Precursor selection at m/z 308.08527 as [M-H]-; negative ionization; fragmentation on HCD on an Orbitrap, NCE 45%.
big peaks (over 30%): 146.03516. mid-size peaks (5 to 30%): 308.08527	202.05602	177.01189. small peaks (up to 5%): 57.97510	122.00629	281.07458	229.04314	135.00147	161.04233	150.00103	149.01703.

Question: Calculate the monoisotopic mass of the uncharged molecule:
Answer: 309.0936
Question: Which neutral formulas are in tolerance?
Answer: C10H12FN9S (+1.6 ppm), C7H19ClF2N5O2P (-2.4 ppm), C9H16F5N3OS (-2.8 ppm), C9H14ClF2N7O (+2.9 ppm), C17H15N3OS (-3.4 ppm); 24 CHNOPSFCl formulas within 5 ppm
Question: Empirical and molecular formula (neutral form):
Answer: C17H15N3OS
Question: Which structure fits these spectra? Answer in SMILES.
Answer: Cc1ccc(-c2csc(NC(=O)c3ccncc3)n2)cc1C
Question: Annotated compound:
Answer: N-[4-(3,4-dimethylphenyl)-1,3-thiazol-2-yl]pyridine-4-carboxamide
